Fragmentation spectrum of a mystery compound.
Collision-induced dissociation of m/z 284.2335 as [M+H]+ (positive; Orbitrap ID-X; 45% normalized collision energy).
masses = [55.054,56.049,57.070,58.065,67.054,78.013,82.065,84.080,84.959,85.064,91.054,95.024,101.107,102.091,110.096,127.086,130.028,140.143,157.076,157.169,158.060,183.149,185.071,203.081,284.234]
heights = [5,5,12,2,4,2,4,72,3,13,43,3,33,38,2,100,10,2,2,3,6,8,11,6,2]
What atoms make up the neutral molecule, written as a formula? C15H29N3O2. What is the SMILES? CC(C)(C)N1CCC(NC(=O)NCC2CCCO2)CC1.
